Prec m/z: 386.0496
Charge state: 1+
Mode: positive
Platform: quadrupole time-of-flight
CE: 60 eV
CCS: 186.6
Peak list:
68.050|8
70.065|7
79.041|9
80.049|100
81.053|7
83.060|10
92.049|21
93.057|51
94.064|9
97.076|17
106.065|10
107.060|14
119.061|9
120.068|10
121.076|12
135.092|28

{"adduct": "[M+H]+", "formula": "C16H17Cl2N3O2S", "smiles": "O=S(=O)(c1c(Cl)cccc1Cl)N1CCN(Cc2ccncc2)CC1"}
